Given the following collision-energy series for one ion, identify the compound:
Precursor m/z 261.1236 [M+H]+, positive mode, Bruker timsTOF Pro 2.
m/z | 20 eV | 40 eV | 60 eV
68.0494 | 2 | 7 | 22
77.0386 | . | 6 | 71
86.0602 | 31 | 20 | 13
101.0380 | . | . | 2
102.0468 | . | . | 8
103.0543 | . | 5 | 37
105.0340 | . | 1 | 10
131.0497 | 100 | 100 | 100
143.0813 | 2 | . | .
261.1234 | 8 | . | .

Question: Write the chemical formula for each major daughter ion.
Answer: 131.0497 C9H7O+; 103.0543 C8H7+; 86.0602 C4H8NO+; 77.0386 C6H5+; 68.0494 C4H6N+
Question: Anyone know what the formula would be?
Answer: C14H16N2O3
Question: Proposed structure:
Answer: O=C(NCc1cc2ccccc2o1)C1CC(O)CN1
